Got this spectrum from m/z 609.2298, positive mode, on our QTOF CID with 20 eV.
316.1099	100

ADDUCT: [2M+Na]+
FORMULA: C14H19N3O2S
